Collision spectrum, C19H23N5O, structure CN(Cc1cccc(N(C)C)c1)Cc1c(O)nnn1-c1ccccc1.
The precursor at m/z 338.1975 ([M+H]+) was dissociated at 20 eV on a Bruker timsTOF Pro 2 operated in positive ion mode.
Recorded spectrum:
strong (>30%): 165.1389 174.0666 134.0969
medium (5-30%): 307.1546
weak (<5%): 338.1987
